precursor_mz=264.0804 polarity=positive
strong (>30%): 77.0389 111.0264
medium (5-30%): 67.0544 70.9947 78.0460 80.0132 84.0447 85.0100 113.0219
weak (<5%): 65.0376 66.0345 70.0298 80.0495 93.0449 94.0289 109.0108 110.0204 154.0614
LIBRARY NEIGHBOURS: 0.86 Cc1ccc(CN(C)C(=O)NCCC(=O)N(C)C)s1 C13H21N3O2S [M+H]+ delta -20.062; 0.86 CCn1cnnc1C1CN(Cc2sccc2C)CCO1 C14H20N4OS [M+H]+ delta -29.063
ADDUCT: [M+H]+
NEUTRAL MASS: 263.0728
CANDIDATE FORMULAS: C12H13N3O2S (+1.0 ppm), C11H18ClNO2S (-5.9 ppm), C6H15F2N3O4S (-7.6 ppm), C8H13N3O7 (-8.5 ppm); 28 CHNOPSFCl formulas within 10 ppm
FORMULA: C12H13N3O2S
PRECURSOR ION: C12H14N3O2S+
FRAGMENTS: 154.0614 C6H8N3O2+, 111.0264 C6H7S+, 93.0449 C5H5N2+, 85.0100 C4H5S+, 80.0132 C4H2NO+
SMILES: Cc1ccsc1CNC(=O)c1ccc(=O)n(C)n1
INSTRUMENT: Bruker timsTOF Pro 2
COLLISION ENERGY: 60 eV
CCS: 167.4
